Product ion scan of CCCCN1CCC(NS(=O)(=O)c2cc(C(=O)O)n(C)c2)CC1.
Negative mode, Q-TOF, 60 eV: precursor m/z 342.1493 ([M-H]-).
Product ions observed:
77.9659   42 / 78.0349   36 / 80.0506   44 / 94.0294   8 / 141.9959   50 / 144.0120   91 / 159.0230   100 / 185.0381   43
Collision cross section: 192.3
